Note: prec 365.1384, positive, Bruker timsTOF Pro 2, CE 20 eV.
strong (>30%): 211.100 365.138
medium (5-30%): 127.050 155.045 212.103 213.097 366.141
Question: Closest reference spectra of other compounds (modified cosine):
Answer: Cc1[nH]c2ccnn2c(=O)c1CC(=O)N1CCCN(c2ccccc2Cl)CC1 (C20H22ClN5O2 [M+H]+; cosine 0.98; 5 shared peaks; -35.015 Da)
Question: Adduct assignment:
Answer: [M+H]+
Question: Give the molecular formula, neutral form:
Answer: C17H21ClN4O3
Question: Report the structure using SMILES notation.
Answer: O=C1CCN(CC(=O)N2CCCN(c3ccccc3Cl)CC2)C(=O)N1
